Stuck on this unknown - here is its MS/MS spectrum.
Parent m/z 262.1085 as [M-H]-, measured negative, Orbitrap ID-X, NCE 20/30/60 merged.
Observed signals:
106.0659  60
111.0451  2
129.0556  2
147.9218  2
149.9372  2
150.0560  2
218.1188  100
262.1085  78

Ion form [M-H]-; neutral M computed as 262.1085 + 1.0073 = 263.1158.
There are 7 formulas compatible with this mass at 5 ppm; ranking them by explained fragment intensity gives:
C14H17NO4 +0.1 ppm, 97%
C7H17N7O2S -2.5 ppm, 97%
C11H18FNO5 -4.3 ppm, 96%
Candidate C14H17NO4 preferred (+0.1 ppm, RDBE 7); candidates such as C7H17N7O2S achieve the same coverage only with more heteroatom kinds.
Here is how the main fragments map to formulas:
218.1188 C13H16NO2-, loss of carbon dioxide (CO2)
106.0659 C7H8N-, loss of C7H8O4
ID: C1CC(C(=O)Nc2ccc(C(=O)O)c(C)c2)CCO1  FORMULA: C14H17NO4
